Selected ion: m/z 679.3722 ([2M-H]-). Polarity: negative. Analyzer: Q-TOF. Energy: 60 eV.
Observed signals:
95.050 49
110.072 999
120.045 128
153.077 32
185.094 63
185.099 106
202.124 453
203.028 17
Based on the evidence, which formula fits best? C19H24N4O2
For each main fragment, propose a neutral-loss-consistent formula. 202.124 C13H16NO-; 153.077 C6H9N4O-; 120.045 C7H6NO-; 110.072 C5H8N3-; 95.050 C6H7O-
How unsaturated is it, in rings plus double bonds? 10
Annotated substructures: urea, benzene ring, pyrazole
Putative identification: 1-{3,4-dihydrospiro[1-benzopyran-2,1'-cyclopentan]-4-yl}-3-(1,3-dimethyl-1H-pyrazol-5-yl)urea
Structure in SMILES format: Cc1cc(NC(=O)NC2CC3(CCCC3)Oc3ccccc32)n(C)n1
